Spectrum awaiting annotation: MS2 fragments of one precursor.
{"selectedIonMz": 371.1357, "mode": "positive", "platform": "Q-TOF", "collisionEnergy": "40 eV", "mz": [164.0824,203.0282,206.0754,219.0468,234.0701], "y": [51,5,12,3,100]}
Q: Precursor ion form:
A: [M+H]+
Q: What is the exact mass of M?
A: 370.1275
Q: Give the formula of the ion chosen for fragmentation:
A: C16H21F2N4O2S+
Q: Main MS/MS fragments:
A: 234.0701 C11H12N3OS+
Q: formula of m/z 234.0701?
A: C11H12N3OS+
Q: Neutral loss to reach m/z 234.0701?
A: C5H9F2NO
Q: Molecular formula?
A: C16H20F2N4O2S
Q: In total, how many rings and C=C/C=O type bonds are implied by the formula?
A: 8
Q: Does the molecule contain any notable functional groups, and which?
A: tertiary amine; morpholine; thiazole
Q: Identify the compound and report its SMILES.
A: Cc1nn(C)c(=O)c(-c2nc(CN3CCOC(C(F)F)C3)cs2)c1C
